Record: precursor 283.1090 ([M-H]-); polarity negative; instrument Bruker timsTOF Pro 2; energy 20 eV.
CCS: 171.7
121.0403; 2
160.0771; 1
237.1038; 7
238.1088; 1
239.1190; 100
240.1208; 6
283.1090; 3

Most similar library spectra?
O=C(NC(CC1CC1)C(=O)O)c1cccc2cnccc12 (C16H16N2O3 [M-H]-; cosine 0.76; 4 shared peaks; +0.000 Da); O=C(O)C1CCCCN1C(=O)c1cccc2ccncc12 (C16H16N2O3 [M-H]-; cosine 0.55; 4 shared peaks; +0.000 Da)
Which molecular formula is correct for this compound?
C16H16N2O3
Which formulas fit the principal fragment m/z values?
239.1190 C15H15N2O-, 237.1038 C15H13N2O-
What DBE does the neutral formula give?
10
SMILES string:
CC(C)(C(=O)O)c1ccc(NC(=O)c2ccncc2)cc1
